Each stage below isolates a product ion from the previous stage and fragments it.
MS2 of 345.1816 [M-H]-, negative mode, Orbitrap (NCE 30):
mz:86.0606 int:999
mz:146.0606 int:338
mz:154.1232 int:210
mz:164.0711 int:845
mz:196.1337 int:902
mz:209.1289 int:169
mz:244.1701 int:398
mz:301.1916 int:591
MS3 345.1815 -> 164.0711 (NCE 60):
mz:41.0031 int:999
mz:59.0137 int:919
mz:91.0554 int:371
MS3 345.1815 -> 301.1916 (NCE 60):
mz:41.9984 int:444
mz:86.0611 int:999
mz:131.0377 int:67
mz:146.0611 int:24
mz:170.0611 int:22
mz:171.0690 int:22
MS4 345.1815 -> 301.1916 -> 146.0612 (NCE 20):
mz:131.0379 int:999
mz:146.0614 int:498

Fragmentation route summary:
C19H25N2O4- -(C10H15NO2)-> C9H10NO2-
C19H25N2O4- -(CO2)-> C18H25N2O2- -(C9H17NO)-> C9H8NO-
MolecularFormula: C19H26N2O4
Can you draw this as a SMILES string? CC(C)C(=O)N1CCC(C(=O)N(CC(=O)O)Cc2ccccc2)CC1
